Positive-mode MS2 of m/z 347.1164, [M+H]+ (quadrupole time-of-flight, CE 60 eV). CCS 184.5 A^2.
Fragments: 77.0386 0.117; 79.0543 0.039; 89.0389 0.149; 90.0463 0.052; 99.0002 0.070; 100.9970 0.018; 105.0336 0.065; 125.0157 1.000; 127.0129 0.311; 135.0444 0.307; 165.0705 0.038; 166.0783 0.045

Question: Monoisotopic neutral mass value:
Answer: 346.1084
Question: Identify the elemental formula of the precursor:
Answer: C18H20ClN2O3+
Question: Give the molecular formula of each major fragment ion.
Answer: 135.0444 C8H7O2+; 125.0157 C7H6Cl+; 105.0336 C7H5O+; 89.0389 C7H5+; 77.0386 C6H5+
Question: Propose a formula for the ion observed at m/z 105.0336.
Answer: C7H5O+
Question: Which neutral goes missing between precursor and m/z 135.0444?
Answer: C10H13ClN2O
Question: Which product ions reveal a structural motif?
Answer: 135.0444 = methylenedioxybenzyl or methoxybenzoyl; 125.0157 = chlorobenzyl; 77.0386 = phenyl
Question: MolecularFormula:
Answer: C18H19ClN2O3
Question: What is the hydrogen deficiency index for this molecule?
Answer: 10
Question: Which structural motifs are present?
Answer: amide, tertiary amine, benzene ring, aryl chloride
Question: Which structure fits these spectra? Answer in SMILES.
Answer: CN(CC(=O)NCc1ccc2c(c1)OCO2)Cc1ccc(Cl)cc1
Question: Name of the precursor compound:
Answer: N-[(1,3-dioxaindan-5-yl)methyl]-2-{[(4-chlorophenyl)methyl](methyl)amino}acetamide
